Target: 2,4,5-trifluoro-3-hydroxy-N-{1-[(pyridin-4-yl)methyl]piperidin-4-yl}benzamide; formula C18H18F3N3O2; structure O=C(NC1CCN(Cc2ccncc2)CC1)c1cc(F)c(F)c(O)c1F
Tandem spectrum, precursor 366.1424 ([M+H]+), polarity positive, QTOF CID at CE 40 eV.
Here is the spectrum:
{"mz": [175.123, 175.000, 244.058, 80.050, 92.050, 147.099, 121.077, 96.081, 94.066, 119.061, 258.074, 107.061, 82.066, 106.065, 366.143, 146.097], "intensity": [1000, 748, 653, 408, 243, 151, 144, 135, 63, 44, 33, 32, 31, 31, 30, 26]}
